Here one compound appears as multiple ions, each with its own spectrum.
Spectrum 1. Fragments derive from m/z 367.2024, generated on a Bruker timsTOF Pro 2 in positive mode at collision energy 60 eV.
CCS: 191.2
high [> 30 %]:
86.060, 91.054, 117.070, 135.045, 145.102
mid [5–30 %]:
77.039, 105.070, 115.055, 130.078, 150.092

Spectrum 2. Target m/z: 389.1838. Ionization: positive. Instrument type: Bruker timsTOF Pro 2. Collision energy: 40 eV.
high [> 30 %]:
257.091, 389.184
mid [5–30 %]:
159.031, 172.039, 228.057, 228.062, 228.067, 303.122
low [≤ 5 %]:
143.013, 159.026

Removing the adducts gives 366.1951 from 367.2024 as [M+H]+; 366.1946 from 389.1838 as [M+Na]+.
{"formula": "C22H26N2O3", "fragments": "from the [M+Na]+ precursor, 303.122 C18H18NNaO2+, 257.091 C12H14N2NaO3+, 228.067 C13H10NO3+, 228.062 C11H11NNaO3+, 159.031 C9H5NO2+", "smiles": "CN(C)C(=O)COc1ccccc1C(=O)NCC1CCCc2ccccc21", "name": "2-[(dimethylcarbamoyl)methoxy]-N-[(1,2,3,4-tetrahydronaphthalen-1-yl)methyl]benzamide"}
